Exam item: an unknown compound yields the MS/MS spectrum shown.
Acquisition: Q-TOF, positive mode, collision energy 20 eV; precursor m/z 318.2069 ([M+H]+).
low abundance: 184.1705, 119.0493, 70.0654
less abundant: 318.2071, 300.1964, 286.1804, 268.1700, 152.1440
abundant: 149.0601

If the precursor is [M+H]+, then M = 318.2069 - 1.0073 = 317.1996 Da.
13 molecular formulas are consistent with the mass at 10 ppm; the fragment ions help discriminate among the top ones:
C12H27N7OS -0.5 ppm, 22%
C19H27NO3 +1.7 ppm, 94%
C9H25F2N7O3 +2.9 ppm, 24%
C14H28ClN5O +4.4 ppm, 93%
C13H28N5O2P +4.9 ppm, 20%
Best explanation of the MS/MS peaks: C19H27NO3 (+1.7 ppm, RDBE 7).
Annotated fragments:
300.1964 C19H26NO2+, loss of water (H2O)
286.1804 C18H24NO2+, loss of methanol (CH4O)
268.1700 C18H22NO+, loss of CH6O2
152.1440 C10H18N+, loss of C9H10O3
149.0601 C9H9O2+, loss of C10H19NO
Which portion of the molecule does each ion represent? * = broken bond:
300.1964 *C1CCCCC1C1CCCN1C(=O)c1ccccc1COC
286.1804 *Cc1ccccc1C(=O)N1CCCC1C1CCCCC1O
268.1700 *Cc1ccccc1C(=O)N1CCCC1C1CCCCC1*
152.1440 *C1CCCCC1C1CCCN1*
The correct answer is 2-{1-[2-(methoxymethyl)benzoyl]pyrrolidin-2-yl}cyclohexan-1-ol, C19H27NO3, SMILES COCc1ccccc1C(=O)N1CCCC1C1CCCCC1O.
